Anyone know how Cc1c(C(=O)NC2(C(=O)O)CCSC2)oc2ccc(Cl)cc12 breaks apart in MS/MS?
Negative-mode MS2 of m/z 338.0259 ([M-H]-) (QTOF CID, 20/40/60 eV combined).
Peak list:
#MZ | RelativeIntensity %
101.039 | 2
137.016 | 13
165.012 | 44
248.049 | 100
294.036 | 3
338.026 | 7
Ion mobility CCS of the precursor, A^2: 182.5
